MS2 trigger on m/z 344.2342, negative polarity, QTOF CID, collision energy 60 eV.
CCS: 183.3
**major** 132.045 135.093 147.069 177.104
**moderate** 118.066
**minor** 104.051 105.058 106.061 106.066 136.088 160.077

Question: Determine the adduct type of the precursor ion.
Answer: [M-H]-
Question: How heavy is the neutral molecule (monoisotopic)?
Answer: 345.2416
Question: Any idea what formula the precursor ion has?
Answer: C20H30N3O2-
Question: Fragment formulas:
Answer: 177.104 C10H13N2O-; 160.077 C10H10NO-; 147.069 C9H9NO-; 135.093 C8H11N2-; 132.045 C8H6NO-; 118.066 C8H8N-
Question: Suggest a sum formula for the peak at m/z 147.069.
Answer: C9H9NO-
Question: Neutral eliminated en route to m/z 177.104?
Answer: C10H17NO
Question: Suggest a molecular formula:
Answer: C20H31N3O2
Question: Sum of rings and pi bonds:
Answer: 7
Question: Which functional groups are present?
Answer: amide; urea; benzene ring
Question: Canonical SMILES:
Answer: CC(=O)Nc1ccc(CCNC(=O)NC2CCC(C)(C)CC2C)cc1
